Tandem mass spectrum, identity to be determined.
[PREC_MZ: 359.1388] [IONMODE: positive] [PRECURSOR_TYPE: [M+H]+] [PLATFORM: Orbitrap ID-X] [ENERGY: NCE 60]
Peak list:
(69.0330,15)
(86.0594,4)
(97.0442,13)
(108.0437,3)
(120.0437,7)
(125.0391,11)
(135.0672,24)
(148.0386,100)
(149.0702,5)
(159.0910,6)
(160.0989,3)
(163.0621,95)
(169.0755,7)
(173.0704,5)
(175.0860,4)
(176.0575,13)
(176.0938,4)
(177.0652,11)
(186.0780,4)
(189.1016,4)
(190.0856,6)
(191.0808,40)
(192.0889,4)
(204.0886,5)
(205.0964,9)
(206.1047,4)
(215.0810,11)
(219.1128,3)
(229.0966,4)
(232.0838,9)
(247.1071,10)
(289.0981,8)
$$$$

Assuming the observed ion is [M+H]+, M is 359.1388 - 1.0073 = 358.1315 Da.
47 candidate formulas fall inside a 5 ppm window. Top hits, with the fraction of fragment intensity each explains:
C12H16F2N8O3 +0.5 ppm, 98%
C13H20FN6O3P -0.9 ppm, 100%
C14H20ClFN6O2 -1.4 ppm, 98%
C15H24ClN4O2P -2.8 ppm, 93%
C19H19FN2O4 -3.8 ppm, 98%
Peak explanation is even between C19H19FN2O4 and C13H20FN6O3P. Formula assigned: C19H19FN2O4 (-3.8 ppm, RDBE 11).
Top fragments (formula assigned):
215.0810 C12H11N2O2+, loss of C7H9FO2
191.0808 C10H11N2O2+, loss of C9H9FO2
177.0652 C9H9N2O2+, loss of C10H11FO2
176.0575 C9H8N2O2+, loss of C10H12FO2
163.0621 C9H9NO2+, loss of C10H11FNO2
148.0386 C8H6NO2+, loss of C11H14FNO2
135.0672 C8H9NO+, loss of C11H11FNO3
97.0442 C6H6F+, loss of C13H14N2O4
69.0330 C4H5O+, loss of C15H15FN2O3
Fragment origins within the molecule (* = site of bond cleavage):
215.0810 *CC(=O)Nc1ccc(*)c(N2CCCC2=O)c1
191.0808 *Nc1ccc(O*)c(N2CCCC2=O)c1
163.0621 *CC(=O)Nc1ccc(OC)c(*)c1
97.0442 *c1ccccc1F
Our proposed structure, COc1ccc(NC(=O)COc2ccccc2F)cc1N1CCCC1=O, matches the formula C19H19FN2O4.
